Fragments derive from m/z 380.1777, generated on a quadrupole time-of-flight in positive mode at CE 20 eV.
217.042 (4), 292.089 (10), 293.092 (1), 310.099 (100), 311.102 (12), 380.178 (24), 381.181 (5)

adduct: [M+H]+
candidate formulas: C22H22FN3O2 (+2.2 ppm), C22H25N3OS (-3.7 ppm), C14H29F4N3S2 (-9.2 ppm); 78 CHNOPSFCl formulas within 10 ppm
formula: C22H22FN3O2
fragments: 310.099 C17H13FN3O2+, 292.089 C17H11FN3O+, 217.042 C11H6FN2O2+
smiles: CC(C)C(C)N(C(=O)c1nn(-c2ccc(F)cc2)ccc1=O)c1ccccc1
name: 1-(4-fluorophenyl)-N-(3-methylbutan-2-yl)-4-oxo-N-phenyl-1,4-dihydropyridazine-3-carboxamide
